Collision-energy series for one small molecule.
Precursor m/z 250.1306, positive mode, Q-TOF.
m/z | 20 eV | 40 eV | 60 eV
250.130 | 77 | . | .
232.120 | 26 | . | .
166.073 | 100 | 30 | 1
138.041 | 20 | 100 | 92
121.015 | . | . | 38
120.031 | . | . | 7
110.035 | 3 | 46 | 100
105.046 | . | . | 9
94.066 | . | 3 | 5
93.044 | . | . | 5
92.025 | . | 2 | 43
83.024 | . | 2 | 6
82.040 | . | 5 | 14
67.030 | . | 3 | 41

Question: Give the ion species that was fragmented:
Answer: [M+H]+
Question: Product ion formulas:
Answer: 232.120 C11H14N5O+; 166.073 C6H8N5O+; 138.041 C4H4N5O+; 121.015 C4HN4O+
Question: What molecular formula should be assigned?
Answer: C11H15N5O2
Question: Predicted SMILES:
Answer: CCn1nnc2c(=O)n(CC3(O)CCC3)cnc21
